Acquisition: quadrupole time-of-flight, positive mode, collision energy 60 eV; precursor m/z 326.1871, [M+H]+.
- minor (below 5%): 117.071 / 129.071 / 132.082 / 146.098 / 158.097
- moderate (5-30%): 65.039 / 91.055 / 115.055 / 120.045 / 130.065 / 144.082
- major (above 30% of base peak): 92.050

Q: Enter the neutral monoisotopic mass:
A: 325.1790
Q: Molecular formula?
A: C19H23N3O2
Q: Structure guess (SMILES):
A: Cc1ncccc1C(=O)NCC1OCCN(C)C1c1ccccc1
